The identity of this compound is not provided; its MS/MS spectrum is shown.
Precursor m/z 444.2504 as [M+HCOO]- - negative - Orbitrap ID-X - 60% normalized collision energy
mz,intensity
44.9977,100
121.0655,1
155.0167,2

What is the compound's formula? C23H33N3O3. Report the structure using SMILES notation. C(=O)(NC(Cc1cccc(OC)c1)C1CC1)C1CCCN(C(=O)N2CCCC2)C1.
